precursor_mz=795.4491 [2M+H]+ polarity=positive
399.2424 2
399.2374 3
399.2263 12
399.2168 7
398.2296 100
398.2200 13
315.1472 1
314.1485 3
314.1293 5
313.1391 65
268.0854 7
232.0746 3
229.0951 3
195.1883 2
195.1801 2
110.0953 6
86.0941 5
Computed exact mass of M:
397.2202
Formula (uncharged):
C18H26F3N7
Major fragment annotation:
110.0953 C7H12N+
Q: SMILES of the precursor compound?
c1(C(F)(F)F)cc(NCC2(N3CCCCC3)CCN(C)CC2)n2ncnc2n1
MS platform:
Bruker timsTOF Pro 2
Energy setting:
stepped 20/40/60 eV
Collision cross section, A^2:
268.0
